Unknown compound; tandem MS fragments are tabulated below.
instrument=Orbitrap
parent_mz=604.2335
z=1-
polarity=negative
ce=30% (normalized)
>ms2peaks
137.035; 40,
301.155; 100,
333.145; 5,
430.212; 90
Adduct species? [M+Cl]-. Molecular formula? C32H35N5O5. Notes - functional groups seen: amide; methoxy; nitro; urea; benzene ring; indole. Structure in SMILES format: COc1ccc(C2(CNC(=O)C(Cc3c[nH]c4ccccc34)NC(=O)Nc3ccc([N+](=O)[O-])cc3)CCCCC2)cc1. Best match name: ML-18.
